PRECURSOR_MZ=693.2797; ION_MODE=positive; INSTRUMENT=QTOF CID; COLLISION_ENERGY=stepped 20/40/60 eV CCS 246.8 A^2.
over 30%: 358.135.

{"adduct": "[2M+Na]+", "formula": "C17H19F2N3O2", "rdbe": "9"}
